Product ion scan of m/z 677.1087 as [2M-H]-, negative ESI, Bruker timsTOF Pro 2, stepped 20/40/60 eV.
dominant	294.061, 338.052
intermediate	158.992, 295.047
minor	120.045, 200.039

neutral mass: 339.0577
formula: C15H14FNO5S
smiles: COc1ccccc1CNS(=O)(=O)c1ccc(F)c(C(=O)O)c1
